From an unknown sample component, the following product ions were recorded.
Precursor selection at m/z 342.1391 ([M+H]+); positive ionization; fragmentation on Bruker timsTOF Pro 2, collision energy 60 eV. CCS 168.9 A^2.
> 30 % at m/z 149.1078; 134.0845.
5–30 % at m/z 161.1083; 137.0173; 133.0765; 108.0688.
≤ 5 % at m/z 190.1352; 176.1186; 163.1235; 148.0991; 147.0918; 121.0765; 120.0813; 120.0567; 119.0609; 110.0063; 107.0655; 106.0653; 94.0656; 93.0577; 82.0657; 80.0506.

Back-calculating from [M+H]+, 342.1391 - 1.0073 yields a neutral mass of 341.1318 Da.
Taking C17H19N5OS from the 55 candidates at 10 ppm (+2.3 ppm error, RDBE 11).
MS2 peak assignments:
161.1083 C10H13N2+, loss of C7H7N3OS
149.1078 C9H13N2+, loss of C8H7N3OS
147.0918 C9H11N2+, loss of C8H9N3OS
137.0173 C6H5N2S+, loss of C11H15N3O
134.0845 C8H10N2+, loss of C9H10N3OS
133.0765 C8H9N2+, loss of C9H11N3OS
108.0688 C6H8N2+, loss of C11H12N3OS
Portions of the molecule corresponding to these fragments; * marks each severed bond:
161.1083 *CCc1c(C*)nc(C2CC2)n1C
Solution: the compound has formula C17H19N5OS and SMILES Cn1c(C2CC2)nc2c1CCN(Cc1nc(-c3ccsc3)no1)C2.
